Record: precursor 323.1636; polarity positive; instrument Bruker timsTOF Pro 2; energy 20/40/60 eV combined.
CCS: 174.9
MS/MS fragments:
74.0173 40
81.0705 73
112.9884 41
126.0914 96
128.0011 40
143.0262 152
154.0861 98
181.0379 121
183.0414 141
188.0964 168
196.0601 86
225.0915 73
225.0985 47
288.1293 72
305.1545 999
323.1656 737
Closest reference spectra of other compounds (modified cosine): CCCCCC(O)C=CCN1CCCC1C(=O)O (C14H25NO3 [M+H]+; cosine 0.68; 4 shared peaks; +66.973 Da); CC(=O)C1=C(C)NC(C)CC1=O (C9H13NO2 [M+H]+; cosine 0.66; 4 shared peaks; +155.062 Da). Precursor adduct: [M+H-H2O]+. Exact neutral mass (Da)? 340.1666. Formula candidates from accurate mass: C16H25ClN4O2 (+0.8 ppm), C12H23F3N6S (+3.5 ppm), C18H25FO5 (-5.0 ppm), C11H25FN6O3S (-7.1 ppm); 47 CHNOPSFCl formulas within 10 ppm. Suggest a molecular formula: C16H25ClN4O2. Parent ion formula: C16H24ClN4O+. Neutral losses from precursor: H2O (water) to 305.1545. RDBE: 6. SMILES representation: CC(O)(CNc1ncc(Cl)c(NCC(C)(O)C2CC2)n1)C1CC1.
